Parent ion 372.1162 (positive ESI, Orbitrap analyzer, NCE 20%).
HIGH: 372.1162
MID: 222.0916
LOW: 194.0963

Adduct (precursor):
[M+H]+
Elemental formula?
C22H17N3OS
Which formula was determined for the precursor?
C22H18N3OS+
How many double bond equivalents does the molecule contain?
16
Give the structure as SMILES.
Cc1cc(C=c2sc3nc4ccccc4n3c2=O)c(C)n1-c1ccccc1
Name:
ITX3
